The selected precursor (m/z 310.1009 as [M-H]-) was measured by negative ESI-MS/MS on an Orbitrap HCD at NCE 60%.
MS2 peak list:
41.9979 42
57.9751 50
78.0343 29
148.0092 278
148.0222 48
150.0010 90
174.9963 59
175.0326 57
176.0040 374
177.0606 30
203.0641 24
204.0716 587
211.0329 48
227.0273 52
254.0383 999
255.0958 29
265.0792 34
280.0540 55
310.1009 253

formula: C17H17N3OS
smiles: CCC1CCc2c(sc(NC(=O)c3ccncc3)c2C#N)C1
name: N-(3-cyano-6-ethyl-4,5,6,7-tetrahydro-1-benzothiophen-2-yl)pyridine-4-carboxamide
